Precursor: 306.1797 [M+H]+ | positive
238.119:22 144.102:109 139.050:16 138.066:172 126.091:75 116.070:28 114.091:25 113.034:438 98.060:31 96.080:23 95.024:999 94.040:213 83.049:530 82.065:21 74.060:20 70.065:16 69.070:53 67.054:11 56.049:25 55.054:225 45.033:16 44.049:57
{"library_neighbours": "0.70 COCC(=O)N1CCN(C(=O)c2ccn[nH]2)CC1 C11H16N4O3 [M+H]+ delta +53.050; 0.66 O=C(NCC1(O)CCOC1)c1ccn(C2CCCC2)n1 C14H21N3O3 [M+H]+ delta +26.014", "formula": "C16H23N3O3", "precursor_ion": "C16H24N3O3+", "fragments": "95.024 C4H3N2O+, 83.049 C5H7O+, 55.054 C4H7+", "smiles": "O=C(c1ccnn1C1CCCC1)N1CCOCC12CCOC2", "instrument": "Orbitrap ID-X", "collision_energy": "NCE 60%"}
